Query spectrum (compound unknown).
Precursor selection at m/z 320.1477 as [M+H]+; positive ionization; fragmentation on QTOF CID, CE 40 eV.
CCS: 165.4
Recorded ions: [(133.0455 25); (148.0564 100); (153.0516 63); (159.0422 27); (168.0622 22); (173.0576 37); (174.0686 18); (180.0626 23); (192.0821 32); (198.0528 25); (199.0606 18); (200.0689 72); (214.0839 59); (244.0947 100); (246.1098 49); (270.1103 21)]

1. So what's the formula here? C15H20F3NO3
2. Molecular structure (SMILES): COCC(O)CN1CCOC(c2ccccc2C(F)(F)F)C1
